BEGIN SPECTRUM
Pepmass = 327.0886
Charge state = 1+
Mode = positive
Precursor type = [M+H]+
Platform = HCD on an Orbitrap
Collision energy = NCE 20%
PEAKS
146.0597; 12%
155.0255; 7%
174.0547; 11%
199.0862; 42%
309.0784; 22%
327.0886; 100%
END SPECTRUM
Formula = C18H15ClN2O2
Groups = amide, benzene ring, pyridine, aryl chloride
Smiles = O=C(NCCOc1ccc(Cl)cc1)c1ccc2ccccc2n1
Name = N-[2-(4-chlorophenoxy)ethyl]-2-quinolinecarboxamide
